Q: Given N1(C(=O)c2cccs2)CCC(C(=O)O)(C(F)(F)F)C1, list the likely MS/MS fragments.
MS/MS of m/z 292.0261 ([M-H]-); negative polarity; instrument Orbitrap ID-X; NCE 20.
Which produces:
62.9882:12 82.9956:17 98.0407:9 126.0013:11 188.0169:10 208.0230:100 228.0293:43 248.0356:60
